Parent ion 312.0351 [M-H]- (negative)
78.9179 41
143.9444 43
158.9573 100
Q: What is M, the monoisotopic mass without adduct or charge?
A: 313.0426
Q: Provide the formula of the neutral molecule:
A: C12H16BrN3O2
Q: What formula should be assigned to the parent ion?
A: C12H15BrN3O2-
Q: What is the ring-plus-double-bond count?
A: 6
Q: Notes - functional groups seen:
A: amide; morpholine; pyrazole; aryl bromide
Q: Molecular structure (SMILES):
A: Cc1n[nH]c(C(=O)N2CCOC3CCCC32)c1Br
Q: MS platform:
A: Bruker timsTOF Pro 2
Q: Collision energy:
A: 40 eV
Q: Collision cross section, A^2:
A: 174.5
